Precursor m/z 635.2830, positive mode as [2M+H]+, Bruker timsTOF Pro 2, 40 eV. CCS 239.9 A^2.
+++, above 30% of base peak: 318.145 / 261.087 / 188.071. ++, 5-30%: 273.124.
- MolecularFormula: C16H19N3O4
- Formula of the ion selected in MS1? C32H39N6O8+
- how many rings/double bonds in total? 9
- Which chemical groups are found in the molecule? amide, benzene ring, morpholine
- Top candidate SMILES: O=C(NC1CC1)c1ccc(C(=O)N2CCOC(C(N)=O)C2)cc1
